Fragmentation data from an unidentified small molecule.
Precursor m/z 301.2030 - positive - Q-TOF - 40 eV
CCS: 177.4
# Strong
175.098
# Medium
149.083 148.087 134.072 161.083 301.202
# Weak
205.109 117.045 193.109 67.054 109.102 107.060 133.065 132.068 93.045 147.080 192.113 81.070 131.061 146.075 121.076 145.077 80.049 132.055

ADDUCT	[M+H]+
NEUTRAL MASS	300.1950
PRECURSOR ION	C17H25N4O+
FRAGMENTS	175.098 C9H11N4+; 161.083 C8H9N4+; 149.083 C7H9N4+; 148.087 C8H10N3+; 134.072 C7H8N3+
FORMULA	C17H24N4O
RDBE	8
GROUPS	aniline nitrogen, nitrile, morpholine
SMILES	Cc1nnc(N2CCOC(C3CCCCC3)C2)c(C#N)c1C
